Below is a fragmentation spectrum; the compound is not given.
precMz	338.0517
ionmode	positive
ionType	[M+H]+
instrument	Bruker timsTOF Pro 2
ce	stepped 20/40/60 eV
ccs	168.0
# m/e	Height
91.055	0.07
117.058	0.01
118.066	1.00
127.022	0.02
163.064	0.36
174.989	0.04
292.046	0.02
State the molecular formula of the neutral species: C15H15NO4S2. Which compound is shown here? 1-[(4,5-dimethylthiophen-2-yl)sulfonyl]-2,3-dihydro-1H-indole-2-carboxylic acid. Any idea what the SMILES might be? Cc1cc(S(=O)(=O)N2c3ccccc3CC2C(=O)O)sc1C.
